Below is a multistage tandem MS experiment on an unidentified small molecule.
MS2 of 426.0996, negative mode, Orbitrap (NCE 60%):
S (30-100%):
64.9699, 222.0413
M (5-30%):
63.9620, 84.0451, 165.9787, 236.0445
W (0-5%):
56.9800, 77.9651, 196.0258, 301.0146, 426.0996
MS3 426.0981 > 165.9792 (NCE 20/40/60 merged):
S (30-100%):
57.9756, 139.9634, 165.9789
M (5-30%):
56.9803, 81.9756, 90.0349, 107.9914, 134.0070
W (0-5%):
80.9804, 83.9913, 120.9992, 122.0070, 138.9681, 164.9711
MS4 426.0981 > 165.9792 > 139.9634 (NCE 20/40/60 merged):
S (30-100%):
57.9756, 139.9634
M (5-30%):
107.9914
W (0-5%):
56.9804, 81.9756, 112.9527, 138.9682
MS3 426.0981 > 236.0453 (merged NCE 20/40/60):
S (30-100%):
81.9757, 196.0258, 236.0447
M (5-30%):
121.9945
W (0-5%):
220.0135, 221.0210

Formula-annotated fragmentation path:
C18H24N3O3S3- -(C11H20N2O3S)-> C7H4NS2- -(C2H2)-> C5H2NS2-
adduct: [M-H]-
formula: C18H25N3O3S3
smiles: O=S(=O)(NCCCN1CCCC1=O)c1cc(-c2nc(C(C)(C)C)cs2)cs1
